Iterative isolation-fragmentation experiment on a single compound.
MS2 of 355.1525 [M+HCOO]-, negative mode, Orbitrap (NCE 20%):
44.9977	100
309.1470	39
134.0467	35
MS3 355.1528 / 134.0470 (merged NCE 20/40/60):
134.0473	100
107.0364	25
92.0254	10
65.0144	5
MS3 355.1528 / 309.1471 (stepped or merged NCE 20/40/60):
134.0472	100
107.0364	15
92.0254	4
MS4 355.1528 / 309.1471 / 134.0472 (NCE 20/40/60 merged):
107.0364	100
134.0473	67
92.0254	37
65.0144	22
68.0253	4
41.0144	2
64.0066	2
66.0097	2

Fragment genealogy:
C17H19N6O3-, minus C12H15NO3 gives C5H4N5-
C17H19N6O3-, minus CH2O2 gives C16H17N6O-, minus C11H13NO gives C5H4N5-
Question: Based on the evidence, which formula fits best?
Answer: C16H18N6O
Question: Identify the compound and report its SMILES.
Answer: CC(NC(=O)CCn1cnc2c(N)ncnc21)c1ccccc1
